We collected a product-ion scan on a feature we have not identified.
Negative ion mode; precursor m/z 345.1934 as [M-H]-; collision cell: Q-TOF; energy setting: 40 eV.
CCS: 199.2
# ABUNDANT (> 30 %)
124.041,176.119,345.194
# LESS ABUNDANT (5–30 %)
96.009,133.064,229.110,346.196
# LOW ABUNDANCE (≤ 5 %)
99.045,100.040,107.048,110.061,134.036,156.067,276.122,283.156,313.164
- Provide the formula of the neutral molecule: C18H26N4O3
- Structural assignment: COC(=O)N1CCCC(C(=O)Nc2ccc(N3CCCCC3)nc2)C1
- Compound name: methyl 3-{[6-(piperidin-1-yl)pyridin-3-yl]carbamoyl}piperidine-1-carboxylate
